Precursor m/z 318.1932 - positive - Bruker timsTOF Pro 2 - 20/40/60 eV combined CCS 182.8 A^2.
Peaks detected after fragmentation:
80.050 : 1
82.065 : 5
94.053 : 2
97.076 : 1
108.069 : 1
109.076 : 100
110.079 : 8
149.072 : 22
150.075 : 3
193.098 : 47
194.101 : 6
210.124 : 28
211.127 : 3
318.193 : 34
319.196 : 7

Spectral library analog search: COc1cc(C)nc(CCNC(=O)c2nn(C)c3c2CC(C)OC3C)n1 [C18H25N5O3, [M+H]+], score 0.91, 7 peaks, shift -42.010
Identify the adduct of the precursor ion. [M+H]+
Formula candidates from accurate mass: C11H26F3N5S (-0.6 ppm), C16H23N5O2 (+2.4 ppm), C16H31NOS2 (+3.8 ppm), C11H24ClN9 (+5.1 ppm); 15 CHNOPSFCl formulas within 10 ppm
Molecular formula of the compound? C16H23N5O2
Write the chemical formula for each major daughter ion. 210.124 C10H16N3O2+, 193.098 C10H13N2O2+, 149.072 C8H9N2O+, 109.076 C6H9N2+
Assign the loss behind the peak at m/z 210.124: C6H8N2
Which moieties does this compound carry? amide, imidazole, pyrazole
Please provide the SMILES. CCc1nc(CNC(=O)c2nn(C)c3c2CC(C)OC3C)c[nH]1
